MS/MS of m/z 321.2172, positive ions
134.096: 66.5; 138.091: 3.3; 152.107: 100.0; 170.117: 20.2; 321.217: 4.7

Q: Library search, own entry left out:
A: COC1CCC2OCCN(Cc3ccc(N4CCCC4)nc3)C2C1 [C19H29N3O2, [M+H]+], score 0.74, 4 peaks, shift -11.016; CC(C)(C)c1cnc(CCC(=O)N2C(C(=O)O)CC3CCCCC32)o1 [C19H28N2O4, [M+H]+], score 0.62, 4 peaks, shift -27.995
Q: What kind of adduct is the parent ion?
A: [M+H]+
Q: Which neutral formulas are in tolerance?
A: C18H28N2O3 (-0.2 ppm), C11H28N8OS (-2.4 ppm), C15H29FN2O4 (-3.8 ppm), C11H25FN8O2 (+4.6 ppm); 7 CHNOPSFCl formulas within 5 ppm
Q: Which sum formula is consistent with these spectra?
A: C18H28N2O3
Q: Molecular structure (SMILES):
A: COC(C1CCCN1)C(C)C(=O)NC(C)C(O)c1ccccc1
Q: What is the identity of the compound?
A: Dap-NE
Q: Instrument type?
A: Orbitrap ID-X
Q: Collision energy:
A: NCE 15
